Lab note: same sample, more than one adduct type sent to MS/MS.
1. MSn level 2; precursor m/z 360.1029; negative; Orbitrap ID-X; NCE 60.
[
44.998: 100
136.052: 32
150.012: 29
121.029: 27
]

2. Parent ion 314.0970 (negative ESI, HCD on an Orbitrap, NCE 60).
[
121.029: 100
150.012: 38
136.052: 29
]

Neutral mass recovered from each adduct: 315.1047 from 360.1029 as [M+HCOO]-, 315.1043 from 314.0970 as [M-H]-.
1. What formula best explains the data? C16H17N3O2S
2. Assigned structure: c1(NCCc2ccc(OC)c(OC)c2)ncnc2sccc12
3. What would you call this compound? N-[2-(3,4-dimethoxyphenyl)ethyl]thieno[2,3-d]pyrimidin-4-amine
